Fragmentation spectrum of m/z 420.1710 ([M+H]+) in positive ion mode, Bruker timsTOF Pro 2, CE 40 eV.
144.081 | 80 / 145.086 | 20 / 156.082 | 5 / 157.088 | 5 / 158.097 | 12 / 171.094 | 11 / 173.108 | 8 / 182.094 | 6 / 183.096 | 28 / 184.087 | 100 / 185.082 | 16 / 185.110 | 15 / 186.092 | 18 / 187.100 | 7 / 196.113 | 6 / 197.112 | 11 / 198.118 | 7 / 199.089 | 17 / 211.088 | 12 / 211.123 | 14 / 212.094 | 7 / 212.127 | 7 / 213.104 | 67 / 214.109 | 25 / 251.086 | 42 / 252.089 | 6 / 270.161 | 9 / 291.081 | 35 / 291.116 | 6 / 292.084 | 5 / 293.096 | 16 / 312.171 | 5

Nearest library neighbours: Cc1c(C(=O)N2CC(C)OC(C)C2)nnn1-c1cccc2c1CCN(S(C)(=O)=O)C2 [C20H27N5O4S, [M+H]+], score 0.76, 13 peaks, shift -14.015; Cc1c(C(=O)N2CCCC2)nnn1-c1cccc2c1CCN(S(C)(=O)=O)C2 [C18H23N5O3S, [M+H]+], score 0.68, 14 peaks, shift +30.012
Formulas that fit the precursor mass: C19H25N5O4S (+2.4 ppm), C16H31F2NO5S2 (+6.1 ppm), C14H23F2N9O2S (-6.3 ppm), C23H17N9 (+7.2 ppm); 144 CHNOPSFCl formulas within 10 ppm
Anyone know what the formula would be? C19H25N5O4S
Index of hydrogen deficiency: 10
Contained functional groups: amide, sulfonamide, benzene ring, morpholine
Deduced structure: Cc1c(C(=O)N2CCOCC2C)nnn1-c1cccc2c1CCN(S(C)(=O)=O)C2
